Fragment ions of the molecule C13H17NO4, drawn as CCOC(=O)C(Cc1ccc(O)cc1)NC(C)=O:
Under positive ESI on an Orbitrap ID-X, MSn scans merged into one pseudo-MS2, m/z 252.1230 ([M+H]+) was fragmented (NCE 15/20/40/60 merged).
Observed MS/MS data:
65.0385 [12%] = C5H5+
91.0541 [67%] = C7H7+
107.0490 [7%] = C7H7O+
119.0490 [22%] = C8H7O+
136.0756 [100%] = C8H10NO+
178.0861 [53%] = C10H12NO2+
206.0809 [7%] = C11H12NO3+
210.1124 [11%] = C11H16NO3+
